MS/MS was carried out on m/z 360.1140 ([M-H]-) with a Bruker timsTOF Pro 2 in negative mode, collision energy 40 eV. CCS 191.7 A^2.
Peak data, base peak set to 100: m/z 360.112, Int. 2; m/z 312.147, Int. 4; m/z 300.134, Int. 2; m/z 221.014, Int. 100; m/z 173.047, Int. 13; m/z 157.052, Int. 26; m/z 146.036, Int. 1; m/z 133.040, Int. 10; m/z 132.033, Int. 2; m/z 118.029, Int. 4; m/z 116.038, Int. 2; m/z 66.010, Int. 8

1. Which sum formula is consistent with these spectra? C16H19N5O3S
2. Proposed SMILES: O=C(NC1CCCCCC1)c1nc2n(n1)-c1ccccc1S(=O)(=O)N2
